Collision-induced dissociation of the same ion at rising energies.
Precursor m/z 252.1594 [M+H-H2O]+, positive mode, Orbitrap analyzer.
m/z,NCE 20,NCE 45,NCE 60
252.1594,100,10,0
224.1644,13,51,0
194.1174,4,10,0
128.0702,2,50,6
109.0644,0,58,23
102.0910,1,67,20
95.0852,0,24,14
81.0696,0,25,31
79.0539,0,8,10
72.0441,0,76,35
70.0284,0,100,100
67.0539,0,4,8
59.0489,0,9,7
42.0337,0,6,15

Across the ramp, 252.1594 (C14H22NO3+) is the base peak at the low end and 70.0284 (C3H4NO+) at the high end.
Q: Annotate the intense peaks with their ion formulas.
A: 224.1644 C13H22NO2+, 194.1174 C11H16NO2+, 128.0702 C6H10NO2+, 109.0644 C7H9O+, 102.0910 C5H12NO+, 95.0852 C7H11+, 81.0696 C6H9+, 72.0441 C3H6NO+
Q: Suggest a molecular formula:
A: C14H23NO4
Q: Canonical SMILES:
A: CC1COCCN1C(=O)CC1(CC(=O)O)CCCC1
